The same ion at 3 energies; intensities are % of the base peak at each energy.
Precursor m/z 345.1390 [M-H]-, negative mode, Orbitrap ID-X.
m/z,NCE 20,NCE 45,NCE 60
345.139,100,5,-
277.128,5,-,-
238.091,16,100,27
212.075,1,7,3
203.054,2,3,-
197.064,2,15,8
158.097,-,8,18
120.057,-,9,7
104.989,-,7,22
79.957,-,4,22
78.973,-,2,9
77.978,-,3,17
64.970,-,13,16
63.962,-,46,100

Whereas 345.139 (C17H21N4O2S-) is the most intense fragment under gentle conditions, 63.962 (O2S-) prevails under harsh ones.
Annotate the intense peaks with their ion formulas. 238.091 C12H16NO2S-; 197.064 C10H13O2S-; 104.989 C2H3NO2S-; 77.978 CH2O2S-; 64.970 HO2S-; 63.962 O2S-. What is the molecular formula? C17H22N4O2S. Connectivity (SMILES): Cc1cc(C)c(C)c(S(=O)(=O)NC2CN(c3cnccn3)C2)c1C. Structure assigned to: 2,3,5,6-tetramethyl-N-[1-(pyrazin-2-yl)azetidin-3-yl]benzene-1-sulfonamide.
